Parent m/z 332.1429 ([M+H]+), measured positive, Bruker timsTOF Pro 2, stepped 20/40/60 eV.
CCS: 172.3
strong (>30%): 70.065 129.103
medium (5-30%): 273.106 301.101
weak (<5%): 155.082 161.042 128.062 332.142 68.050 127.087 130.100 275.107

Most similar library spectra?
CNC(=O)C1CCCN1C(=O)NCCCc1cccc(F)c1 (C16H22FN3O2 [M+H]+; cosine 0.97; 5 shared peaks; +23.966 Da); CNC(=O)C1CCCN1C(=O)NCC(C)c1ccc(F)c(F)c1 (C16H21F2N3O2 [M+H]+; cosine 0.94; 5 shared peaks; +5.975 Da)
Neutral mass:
331.1354
What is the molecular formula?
C17H21N3O2S
Exercise: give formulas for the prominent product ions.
301.101 C16H17N2O2S+, 273.106 C15H17N2OS+, 155.082 C7H11N2O2+, 129.103 C6H13N2O+, 70.065 C4H8N+
Give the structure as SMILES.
CNC(=O)C1CCCN1C(=O)NCCc1csc2ccccc12
